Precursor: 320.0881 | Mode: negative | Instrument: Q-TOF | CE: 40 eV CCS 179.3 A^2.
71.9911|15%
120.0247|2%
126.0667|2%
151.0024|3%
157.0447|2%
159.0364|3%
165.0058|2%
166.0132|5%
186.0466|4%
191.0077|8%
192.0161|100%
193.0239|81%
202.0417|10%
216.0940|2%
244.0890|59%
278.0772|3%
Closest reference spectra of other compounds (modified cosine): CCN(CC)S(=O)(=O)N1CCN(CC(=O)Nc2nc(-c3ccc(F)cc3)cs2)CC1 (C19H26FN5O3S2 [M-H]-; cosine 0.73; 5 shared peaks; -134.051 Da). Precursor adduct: [M-H]-. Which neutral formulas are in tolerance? C13H10F3N7 (+1.2 ppm), C15H16FN3O2S (+2.0 ppm), C17H17ClFNO2 (+6.8 ppm), C8H13F2N9OS (+6.8 ppm), C8H21FN3O5PS (+9.4 ppm); 61 CHNOPSFCl formulas within 10 ppm. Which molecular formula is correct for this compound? C15H16FN3O2S. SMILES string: c1(-c2csc(NC(=O)C(C)(C)NC(C)=O)n2)ccc(F)cc1.
